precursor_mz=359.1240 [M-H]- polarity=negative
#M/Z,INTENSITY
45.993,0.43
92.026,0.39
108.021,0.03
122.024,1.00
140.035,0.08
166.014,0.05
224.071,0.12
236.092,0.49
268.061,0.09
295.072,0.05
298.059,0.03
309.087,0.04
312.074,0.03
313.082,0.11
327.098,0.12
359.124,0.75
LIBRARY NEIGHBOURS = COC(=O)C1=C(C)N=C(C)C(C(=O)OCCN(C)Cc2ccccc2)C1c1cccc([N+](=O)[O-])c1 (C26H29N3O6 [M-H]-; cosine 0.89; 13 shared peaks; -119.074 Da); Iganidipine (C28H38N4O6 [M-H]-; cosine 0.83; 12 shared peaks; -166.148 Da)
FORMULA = C18H20N2O6
PRECURSOR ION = C18H19N2O6-
FRAGMENTS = 327.098 C17H15N2O5-; 313.082 C16H13N2O5-; 268.061 C15H10NO4-; 236.092 C12H14NO4-; 224.071 C14H10NO2-; 122.024 C6H4NO2-; 92.026 C6H4O-; 45.993 NO2-
SMILES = CCOC(=O)C1=C(C)NC(C)=C(C(=O)OC)C1c1cccc([N+](=O)[O-])c1
NAME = nitrendipine
INSTRUMENT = Orbitrap ID-X
COLLISION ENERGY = NCE 20
